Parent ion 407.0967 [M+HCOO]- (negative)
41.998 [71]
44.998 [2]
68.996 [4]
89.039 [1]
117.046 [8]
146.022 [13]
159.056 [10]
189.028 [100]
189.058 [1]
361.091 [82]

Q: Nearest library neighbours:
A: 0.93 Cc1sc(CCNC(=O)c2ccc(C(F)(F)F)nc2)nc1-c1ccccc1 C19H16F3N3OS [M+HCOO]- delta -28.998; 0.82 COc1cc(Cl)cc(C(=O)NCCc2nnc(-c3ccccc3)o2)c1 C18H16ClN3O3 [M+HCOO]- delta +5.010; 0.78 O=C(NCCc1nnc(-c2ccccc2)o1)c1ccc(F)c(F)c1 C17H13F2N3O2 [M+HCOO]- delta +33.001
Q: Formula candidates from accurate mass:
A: C17H13F3N4O2 (-1.6 ppm), C13H20FN4O3PS (+2.0 ppm), C17H25Cl2O2P (+4.3 ppm), C18H18O8 (-4.6 ppm); 64 CHNOPSFCl formulas within 5 ppm
Q: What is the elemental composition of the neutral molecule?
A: C17H13F3N4O2
Q: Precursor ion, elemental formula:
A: C18H14F3N4O4-
Q: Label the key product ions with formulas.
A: 361.091 C17H12F3N4O2-; 189.028 C7H4F3N2O-; 41.998 CNO-
Q: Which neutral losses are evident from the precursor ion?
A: CH2O2 (formic acid from the adduct) to 361.091
Q: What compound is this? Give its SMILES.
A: O=C(NCCc1nnc(-c2ccccc2)o1)c1ccnc(C(F)(F)F)c1
Q: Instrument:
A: Orbitrap ID-X, MSn scans merged into one pseudo-MS2
Q: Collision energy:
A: NCE 15/20/40/60 merged
